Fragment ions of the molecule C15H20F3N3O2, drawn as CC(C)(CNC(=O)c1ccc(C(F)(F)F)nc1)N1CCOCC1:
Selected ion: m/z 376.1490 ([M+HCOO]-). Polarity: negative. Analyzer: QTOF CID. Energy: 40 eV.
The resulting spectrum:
# Mass	Rel. Int. %	Ion
146.0225	100	C6H3F3N-
146.0260	23
330.1427	27	C15H19F3N3O2-
330.1502	11
Ion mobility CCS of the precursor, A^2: 184.9
